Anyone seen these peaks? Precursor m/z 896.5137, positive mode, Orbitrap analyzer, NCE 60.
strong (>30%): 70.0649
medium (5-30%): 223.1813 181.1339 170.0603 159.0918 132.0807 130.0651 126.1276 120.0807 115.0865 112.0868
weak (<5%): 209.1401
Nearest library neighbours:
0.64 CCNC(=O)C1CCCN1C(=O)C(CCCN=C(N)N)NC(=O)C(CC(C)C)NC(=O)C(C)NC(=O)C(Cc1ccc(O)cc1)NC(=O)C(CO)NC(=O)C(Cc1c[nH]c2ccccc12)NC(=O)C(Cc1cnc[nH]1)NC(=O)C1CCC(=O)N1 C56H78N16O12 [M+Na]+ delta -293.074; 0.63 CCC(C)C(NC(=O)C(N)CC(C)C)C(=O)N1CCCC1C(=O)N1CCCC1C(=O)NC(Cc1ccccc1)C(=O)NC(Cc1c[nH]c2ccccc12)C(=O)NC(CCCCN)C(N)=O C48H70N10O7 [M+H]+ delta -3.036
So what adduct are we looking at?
[M+H]+
Empirical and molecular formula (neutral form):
C47H65N11O7
Enter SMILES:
CC(=O)NC(Cc1ccccc1)C(=O)NC1CCCNC(=O)C(CCCN=C(N)N)NC(=O)C(Cc2c[nH]c3ccccc23)NC(=O)C(CC2CCCCC2)NC(=O)C2CCCN2C1=O
Name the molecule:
PMX-53
